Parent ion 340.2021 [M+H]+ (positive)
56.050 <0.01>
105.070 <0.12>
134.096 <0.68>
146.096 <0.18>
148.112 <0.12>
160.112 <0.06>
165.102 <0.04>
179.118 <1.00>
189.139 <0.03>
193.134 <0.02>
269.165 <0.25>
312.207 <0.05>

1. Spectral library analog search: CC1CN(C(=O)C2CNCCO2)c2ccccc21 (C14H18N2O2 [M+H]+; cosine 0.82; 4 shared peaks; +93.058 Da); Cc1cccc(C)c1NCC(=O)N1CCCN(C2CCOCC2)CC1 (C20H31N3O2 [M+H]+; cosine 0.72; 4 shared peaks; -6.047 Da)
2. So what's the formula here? C20H25N3O2
3. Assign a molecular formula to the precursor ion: C20H26N3O2+
4. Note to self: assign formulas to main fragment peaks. 312.207 C19H26N3O+; 269.165 C17H21N2O+; 179.118 C10H15N2O+; 160.112 C11H14N+; 148.112 C10H14N+; 146.096 C10H12N+; 134.096 C9H12N+; 105.070 C8H9+
5. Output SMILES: O=C1NCCCN(Cc2noc3c2CCCC3)C1Cc1ccccc1
6. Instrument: Orbitrap ID-X
7. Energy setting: NCE 30%
